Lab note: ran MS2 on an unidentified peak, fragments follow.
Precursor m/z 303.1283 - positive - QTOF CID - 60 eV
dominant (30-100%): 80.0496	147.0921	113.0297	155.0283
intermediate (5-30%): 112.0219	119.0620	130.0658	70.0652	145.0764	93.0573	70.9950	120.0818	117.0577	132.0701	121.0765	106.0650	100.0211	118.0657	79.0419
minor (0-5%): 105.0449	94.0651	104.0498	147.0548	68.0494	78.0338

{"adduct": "[M+H]+", "formula": "C15H18N4OS", "smiles": "Cc1ncc(CNC(=O)N2CCCC2c2ccncc2)s1"}
